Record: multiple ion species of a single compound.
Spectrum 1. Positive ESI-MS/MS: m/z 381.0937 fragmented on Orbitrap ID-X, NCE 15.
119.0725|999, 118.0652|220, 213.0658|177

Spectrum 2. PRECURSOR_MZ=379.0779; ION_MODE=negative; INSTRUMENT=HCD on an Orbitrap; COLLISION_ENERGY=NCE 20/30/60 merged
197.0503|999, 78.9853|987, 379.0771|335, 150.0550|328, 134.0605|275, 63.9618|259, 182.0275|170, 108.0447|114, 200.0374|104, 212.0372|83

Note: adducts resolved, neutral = 380.0864 from 381.0937 as [M+H]+, 380.0852 from 379.0779 as [M-H]-.
1. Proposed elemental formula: C17H20N2O4S2
2. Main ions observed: from the [M+H]+ precursor, 119.0725 C8H9N+; 118.0652 C8H8N+
3. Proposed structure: Cc1ccc(S(=O)(=O)N2CCc3ccccc32)c(C)c1NS(C)(=O)=O
